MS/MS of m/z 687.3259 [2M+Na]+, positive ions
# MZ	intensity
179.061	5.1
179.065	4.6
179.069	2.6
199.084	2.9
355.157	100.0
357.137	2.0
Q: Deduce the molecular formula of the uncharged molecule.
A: C17H24N4OS
Q: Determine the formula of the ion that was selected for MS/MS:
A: C34H48N8NaO2S2+
Q: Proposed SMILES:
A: Cc1csc(C(C)CNC(=O)NCc2cccc(N(C)C)c2)n1
Q: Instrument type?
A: Bruker timsTOF Pro 2
Q: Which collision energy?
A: 40 eV
Q: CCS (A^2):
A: 253.7
